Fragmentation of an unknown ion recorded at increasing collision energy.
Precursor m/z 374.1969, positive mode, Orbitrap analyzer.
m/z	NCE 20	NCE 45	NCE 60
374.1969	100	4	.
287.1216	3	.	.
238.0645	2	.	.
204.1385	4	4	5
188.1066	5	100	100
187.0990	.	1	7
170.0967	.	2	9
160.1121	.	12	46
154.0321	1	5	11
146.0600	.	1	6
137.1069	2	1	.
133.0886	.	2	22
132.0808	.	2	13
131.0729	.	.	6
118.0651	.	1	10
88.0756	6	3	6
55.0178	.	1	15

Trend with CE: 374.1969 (C22H24N5O+) dominant early, 188.1066 (C12H14NO+) dominant late.
{"adduct": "[M+H]+", "formula": "C22H23N5O", "smiles": "c1(C)nc(NCc2cccc(N3CCCCC3=O)c2)cc(-c2ccccn2)n1"}
